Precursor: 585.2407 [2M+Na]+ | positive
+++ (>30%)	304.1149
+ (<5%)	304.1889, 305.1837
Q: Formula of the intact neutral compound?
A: C14H19NO5
Q: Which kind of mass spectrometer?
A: Bruker timsTOF Pro 2
Q: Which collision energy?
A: 20 eV
Q: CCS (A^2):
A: 235.9
